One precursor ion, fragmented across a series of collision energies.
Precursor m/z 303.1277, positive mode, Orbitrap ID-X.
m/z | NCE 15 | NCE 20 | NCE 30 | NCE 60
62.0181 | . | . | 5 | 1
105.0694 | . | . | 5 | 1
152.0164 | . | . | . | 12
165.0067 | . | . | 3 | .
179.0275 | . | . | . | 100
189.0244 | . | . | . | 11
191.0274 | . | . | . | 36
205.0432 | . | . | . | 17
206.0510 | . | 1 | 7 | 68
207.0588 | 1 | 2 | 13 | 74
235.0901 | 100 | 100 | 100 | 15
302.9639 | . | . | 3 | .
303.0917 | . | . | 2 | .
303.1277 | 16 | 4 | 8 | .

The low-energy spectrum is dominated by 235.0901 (C12H15N2OS+), the high-energy spectrum by 179.0275 (C8H7N2OS+).
Q: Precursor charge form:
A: [M+H]+
Q: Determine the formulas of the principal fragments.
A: 235.0901 C12H15N2OS+; 207.0588 C10H11N2OS+; 206.0510 C10H10N2OS+; 205.0432 C10H9N2OS+; 191.0274 C9H7N2OS+; 189.0244 C10H7NOS+; 179.0275 C8H7N2OS+; 152.0164 C7H6NOS+
Q: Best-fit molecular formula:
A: C15H18N4OS
Q: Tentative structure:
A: CCOc1cccc2sc(NCCCn3ccnc3)nc12
